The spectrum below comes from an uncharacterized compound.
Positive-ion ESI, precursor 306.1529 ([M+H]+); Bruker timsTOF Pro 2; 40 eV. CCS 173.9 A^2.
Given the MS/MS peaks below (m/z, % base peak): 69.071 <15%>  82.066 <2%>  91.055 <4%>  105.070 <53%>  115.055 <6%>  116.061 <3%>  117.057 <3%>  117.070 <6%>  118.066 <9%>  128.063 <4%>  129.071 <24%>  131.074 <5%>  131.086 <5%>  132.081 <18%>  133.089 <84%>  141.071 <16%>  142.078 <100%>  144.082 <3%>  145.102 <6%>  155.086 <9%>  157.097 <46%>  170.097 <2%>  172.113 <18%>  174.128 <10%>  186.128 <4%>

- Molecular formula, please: C17H23NO2S
- Give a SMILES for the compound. C1C(C)C1(C)S(=O)(=O)N1CC2CC2(c2ccc(C)cc2)C1
